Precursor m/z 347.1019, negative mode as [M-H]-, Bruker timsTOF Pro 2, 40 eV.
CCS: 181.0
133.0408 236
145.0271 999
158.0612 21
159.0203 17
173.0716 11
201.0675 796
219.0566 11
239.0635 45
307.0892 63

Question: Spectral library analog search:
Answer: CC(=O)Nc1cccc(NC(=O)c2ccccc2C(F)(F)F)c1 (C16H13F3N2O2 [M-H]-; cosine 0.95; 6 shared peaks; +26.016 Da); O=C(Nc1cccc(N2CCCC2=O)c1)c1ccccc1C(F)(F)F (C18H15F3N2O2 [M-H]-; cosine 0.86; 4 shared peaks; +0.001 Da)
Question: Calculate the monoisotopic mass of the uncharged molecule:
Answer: 348.1086
Question: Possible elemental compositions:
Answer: C14H21ClN2O6 (+1.0 ppm), C18H15F3N2O2 (+1.8 ppm), C16H14F6N2 (+8.8 ppm); 98 CHNOPSFCl formulas within 10 ppm
Question: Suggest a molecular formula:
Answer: C18H15F3N2O2
Question: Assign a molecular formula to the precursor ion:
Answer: C18H14F3N2O2-
Question: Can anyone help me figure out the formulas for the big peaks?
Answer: 201.0675 C11H9N2O2-; 145.0271 C7H4F3-; 133.0408 C7H5N2O-
Question: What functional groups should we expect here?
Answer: amide, benzene ring, trifluoromethyl
Question: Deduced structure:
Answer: C1(C(=O)Nc2cccc(NC(=O)c3ccccc3C(F)(F)F)c2)CC1
Question: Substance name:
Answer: N-(3-cyclopropaneamidophenyl)-2-(trifluoromethyl)benzamide
